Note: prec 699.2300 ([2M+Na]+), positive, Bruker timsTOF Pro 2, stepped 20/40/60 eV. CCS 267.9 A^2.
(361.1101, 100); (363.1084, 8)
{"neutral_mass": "338.1201", "formula": "C18H18N4OS"}
